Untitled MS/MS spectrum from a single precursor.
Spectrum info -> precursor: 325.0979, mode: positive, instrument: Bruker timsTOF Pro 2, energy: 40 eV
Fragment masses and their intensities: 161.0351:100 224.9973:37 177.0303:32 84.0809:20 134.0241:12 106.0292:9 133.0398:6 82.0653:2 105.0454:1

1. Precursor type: [M+H]+
2. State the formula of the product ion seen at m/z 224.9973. C8H5N2O4S+
3. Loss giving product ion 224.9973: C5H12N2
4. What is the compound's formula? C13H16N4O4S
5. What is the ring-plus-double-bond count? 8
6. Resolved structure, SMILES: NCC1CCCN1S(=O)(=O)c1ccc2[nH]c(=O)[nH]c(=O)c2c1
